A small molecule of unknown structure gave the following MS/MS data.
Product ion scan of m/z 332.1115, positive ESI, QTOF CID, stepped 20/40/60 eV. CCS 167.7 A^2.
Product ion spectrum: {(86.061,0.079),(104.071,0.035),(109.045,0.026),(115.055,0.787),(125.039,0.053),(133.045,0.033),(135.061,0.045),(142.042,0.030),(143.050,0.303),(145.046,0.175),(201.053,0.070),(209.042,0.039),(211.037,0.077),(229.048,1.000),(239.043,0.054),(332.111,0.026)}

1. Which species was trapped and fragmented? [M+H]+
2. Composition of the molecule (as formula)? C15H16F3NO4
3. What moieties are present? carboxylic acid; amide; benzene ring; trifluoromethyl
4. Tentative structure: O=C(O)CCCNC(=O)C1CC1c1ccccc1OC(F)(F)F
